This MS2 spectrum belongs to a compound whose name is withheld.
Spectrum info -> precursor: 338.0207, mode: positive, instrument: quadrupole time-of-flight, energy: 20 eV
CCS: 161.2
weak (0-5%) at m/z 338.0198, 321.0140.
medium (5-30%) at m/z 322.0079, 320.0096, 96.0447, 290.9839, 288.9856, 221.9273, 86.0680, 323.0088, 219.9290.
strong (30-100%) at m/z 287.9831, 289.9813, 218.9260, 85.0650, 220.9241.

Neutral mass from [M+H]+: 338.0207 - 1.0073 = 337.0134 Da.
Elemental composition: C12H14BrF2NO3, +2.7 ppm, RDBE 5.
Here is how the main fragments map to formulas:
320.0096 C12H13BrF2NO2+, loss of water (H2O)
287.9831 C11H9BrF2NO+, loss of CH6O2
218.9260 C7H2BrF2O+, loss of C5H13NO2
96.0447 C5H6NO+, loss of C7H9BrF2O2
85.0650 C5H9O+, loss of C7H6BrF2NO2
It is 4-bromo-2,6-difluoro-N-(2-hydroxy-3-methoxy-2-methylpropyl)benzamide, C12H14BrF2NO3; SMILES string COCC(C)(O)CNC(=O)c1c(F)cc(Br)cc1F.
